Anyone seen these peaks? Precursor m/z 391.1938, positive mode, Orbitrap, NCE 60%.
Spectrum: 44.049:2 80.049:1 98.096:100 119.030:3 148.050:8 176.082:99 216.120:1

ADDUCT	[M+H]+
FORMULA	C20H24F2N4O2
SMILES	O=C(C1CC(F)(F)C1)N1CCC(COc2ccc3nc(C4CC4)cn3n2)CC1
